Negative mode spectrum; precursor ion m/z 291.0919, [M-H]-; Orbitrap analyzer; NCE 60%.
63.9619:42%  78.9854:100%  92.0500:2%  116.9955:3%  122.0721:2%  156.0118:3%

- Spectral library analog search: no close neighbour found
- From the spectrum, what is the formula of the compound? C13H16N4O2S
- Main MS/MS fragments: 156.0118 C6H6NO2S-, 78.9854 CH3O2S-, 63.9619 O2S-
- Which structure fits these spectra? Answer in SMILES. CCc1cc(NCc2ccc(S(C)(=O)=O)nc2)ncn1
